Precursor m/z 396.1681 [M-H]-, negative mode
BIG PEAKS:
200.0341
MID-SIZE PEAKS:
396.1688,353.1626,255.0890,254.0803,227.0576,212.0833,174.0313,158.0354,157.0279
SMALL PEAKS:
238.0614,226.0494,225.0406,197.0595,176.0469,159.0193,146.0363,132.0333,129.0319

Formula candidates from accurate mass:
C20H23N5O4 (+0.9 ppm), C12H24F5N5O4 (+1.3 ppm), C21H24FN5S (+4.4 ppm); 86 CHNOPSFCl formulas within 10 ppm
Assigned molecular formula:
C20H23N5O4
Q: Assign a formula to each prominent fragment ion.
353.1626 C19H21N4O3-; 255.0890 C13H11N4O2-; 227.0576 C11H7N4O2-
Detected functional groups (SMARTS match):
lactam; benzene ring; imidazole
Annotation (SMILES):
C1(=O)CCC(c2noc(-c3cccc4[nH]c(=O)[nH]c34)n2)CN1CC1CCOCC1
Which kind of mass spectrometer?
Bruker timsTOF Pro 2
Collision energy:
40 eV
Collision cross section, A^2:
196.7
